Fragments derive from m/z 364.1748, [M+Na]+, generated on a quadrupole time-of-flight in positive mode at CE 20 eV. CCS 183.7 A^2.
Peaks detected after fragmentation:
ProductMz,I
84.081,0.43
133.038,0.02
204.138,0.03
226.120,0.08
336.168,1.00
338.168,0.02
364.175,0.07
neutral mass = 341.1852
precursor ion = C18H23N5NaO2+
fragments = 336.168 C18H23N3NaO2+; 226.120 C13H17NNaO+; 84.081 C5H10N+
diagnostic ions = 84.081 = tetrahydropyridinium (piperidine type)
formula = C18H23N5O2
rdbe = 10
smiles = C#CCCC1(CCC(=O)N2CCCCC2c2noc(C3CC3)n2)N=N1
